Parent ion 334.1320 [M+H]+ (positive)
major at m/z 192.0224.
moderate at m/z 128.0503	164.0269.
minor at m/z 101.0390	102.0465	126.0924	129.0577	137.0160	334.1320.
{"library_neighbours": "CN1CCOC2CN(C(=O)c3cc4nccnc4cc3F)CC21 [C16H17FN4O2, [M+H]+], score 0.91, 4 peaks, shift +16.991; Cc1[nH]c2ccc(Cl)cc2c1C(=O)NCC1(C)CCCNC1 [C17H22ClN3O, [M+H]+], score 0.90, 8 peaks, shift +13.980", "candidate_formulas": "C14H23NO6S (+0.3 ppm), C17H20ClN3O2 (+1.0 ppm), C13H26Cl2FNO3 (-8.0 ppm), C8H21F2N7OS2 (+9.1 ppm), C14H24ClN3O2S (-9.2 ppm); 58 CHNOPSFCl formulas within 10 ppm", "formula": "C17H20ClN3O2", "fragments": "192.0224 C10H7ClNO+; 164.0269 C9H7ClN+; 128.0503 C9H6N+", "smiles": "Cc1[nH]c2ccc(Cl)cc2c1C(=O)NC1CCC(=O)NC1(C)C", "instrument": "Bruker timsTOF Pro 2", "collision_energy": "stepped 20/40/60 eV", "ccs": "182.6"}
